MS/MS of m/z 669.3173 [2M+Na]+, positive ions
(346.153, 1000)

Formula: C19H21N3O2. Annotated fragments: 346.153 C19H21N3NaO2+. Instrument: Bruker timsTOF Pro 2. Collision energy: 40 eV. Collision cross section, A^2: 277.4.
